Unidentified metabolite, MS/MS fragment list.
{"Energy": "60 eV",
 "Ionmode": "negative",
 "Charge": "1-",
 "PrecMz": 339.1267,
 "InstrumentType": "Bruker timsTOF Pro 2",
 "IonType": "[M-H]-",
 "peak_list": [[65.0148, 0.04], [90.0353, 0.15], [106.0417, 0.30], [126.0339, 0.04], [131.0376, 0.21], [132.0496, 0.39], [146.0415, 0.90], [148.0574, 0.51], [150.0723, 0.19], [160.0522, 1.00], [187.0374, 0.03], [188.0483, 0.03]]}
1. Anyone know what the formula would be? C18H17FN4O2
2. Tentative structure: Cc1[nH]c2ccnn2c(=O)c1CC(=O)N1CCCc2ccc(F)cc21
